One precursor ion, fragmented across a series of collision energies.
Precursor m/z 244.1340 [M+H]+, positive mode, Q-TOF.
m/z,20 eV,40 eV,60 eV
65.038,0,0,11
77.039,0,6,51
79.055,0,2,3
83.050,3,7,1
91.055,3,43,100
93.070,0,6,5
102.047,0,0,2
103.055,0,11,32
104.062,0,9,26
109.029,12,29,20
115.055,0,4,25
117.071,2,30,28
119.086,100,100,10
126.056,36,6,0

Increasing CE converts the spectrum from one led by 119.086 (C9H11+) to one led by 91.055 (C7H7+).
Fragments	126.056 C6H8NO2+; 119.086 C9H11+; 117.071 C9H9+; 115.055 C9H7+; 109.029 C6H5O2+; 104.062 C8H8+; 103.055 C8H7+; 91.055 C7H7+
Formula	C15H17NO2
Smiles	Cc1ccccc1C(C)NC(=O)c1ccoc1C
